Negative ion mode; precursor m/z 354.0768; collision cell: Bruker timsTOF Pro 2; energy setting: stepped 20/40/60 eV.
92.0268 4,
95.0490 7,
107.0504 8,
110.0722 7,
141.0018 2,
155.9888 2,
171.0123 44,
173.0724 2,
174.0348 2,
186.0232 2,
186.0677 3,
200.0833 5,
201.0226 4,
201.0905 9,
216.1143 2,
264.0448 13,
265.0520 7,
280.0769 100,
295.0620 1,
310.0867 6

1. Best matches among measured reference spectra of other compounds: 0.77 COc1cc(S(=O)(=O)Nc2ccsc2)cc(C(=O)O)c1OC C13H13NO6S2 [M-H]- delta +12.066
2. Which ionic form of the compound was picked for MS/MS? [M-H]-
3. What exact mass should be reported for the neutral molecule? 355.0838
4. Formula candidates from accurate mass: C14H14F5NO4 (-0.6 ppm), C14H17N3O6S (+0.8 ppm), C9H18ClF4N5OS (-4.5 ppm), C13H20Cl2FN3O3 (-7.0 ppm), C18H17N3OS2 (+7.8 ppm); 111 CHNOPSFCl formulas within 10 ppm
5. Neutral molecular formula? C14H17N3O6S
6. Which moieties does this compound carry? carboxylic acid; methoxy; sulfonamide; benzene ring; pyrazole
7. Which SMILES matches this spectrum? COc1cc(S(=O)(=O)Nc2cc(C)n(C)n2)cc(C(=O)O)c1OC
